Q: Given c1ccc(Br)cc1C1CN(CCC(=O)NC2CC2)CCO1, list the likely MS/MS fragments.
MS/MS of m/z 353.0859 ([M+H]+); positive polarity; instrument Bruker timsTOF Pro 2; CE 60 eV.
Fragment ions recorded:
strong (>30%): 104.0622 [C8H8+] 130.0655 [C9H8N+]
medium (5-30%): 103.0542 [C8H7+] 115.0547 [C9H7+] 116.0623 [C9H8+] 117.0698 [C9H9+] 118.0773 [C9H10+] 128.0625 [C10H8+] 144.0812 [C10H10N+] 145.0884 [C10H11N+] 168.9654 [C7H6Br+] 224.0074 [C10H11BrN+]
weak (<5%): 254.0165 [C11H13BrNO+]
Collision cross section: 181.8
